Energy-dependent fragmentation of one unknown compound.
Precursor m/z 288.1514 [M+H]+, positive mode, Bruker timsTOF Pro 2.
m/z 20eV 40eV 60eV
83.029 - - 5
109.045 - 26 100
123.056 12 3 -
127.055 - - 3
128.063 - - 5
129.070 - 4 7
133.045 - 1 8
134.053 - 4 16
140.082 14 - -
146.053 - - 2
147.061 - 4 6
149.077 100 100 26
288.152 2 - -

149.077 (C10H10F+) rules the low-energy spectrum, and 109.045 (C7H6F+) rules the high-energy one.
FRAGMENTS	149.077 C10H10F+, 140.082 C6H10N3O+, 134.053 C9H7F+, 123.056 C6H7N2O+, 109.045 C7H6F+
FORMULA	C16H18FN3O
SMILES	O=C(CCn1cccn1)NC1CCCc2cc(F)ccc21
